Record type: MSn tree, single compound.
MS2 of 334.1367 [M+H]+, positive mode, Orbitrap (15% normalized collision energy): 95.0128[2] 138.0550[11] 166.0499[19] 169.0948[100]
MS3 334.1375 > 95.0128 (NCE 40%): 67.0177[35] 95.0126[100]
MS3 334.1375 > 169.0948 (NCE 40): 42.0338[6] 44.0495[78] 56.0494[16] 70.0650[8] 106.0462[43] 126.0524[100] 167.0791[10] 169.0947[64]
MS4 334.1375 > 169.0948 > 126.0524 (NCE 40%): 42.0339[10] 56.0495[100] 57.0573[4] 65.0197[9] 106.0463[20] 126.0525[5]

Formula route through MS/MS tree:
C14H19F3N3O3+ -(C9H16F3N3O)-> C5H3O2+
C14H19F3N3O3+ -(C8H7NO3)-> C6H12F3N2+ -(C2H5N)-> C4H7F3N+
formula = C14H18F3N3O3
smiles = N1(CC(F)(F)F)CCN(C(=O)C(C)NC(=O)c2ccoc2)CC1
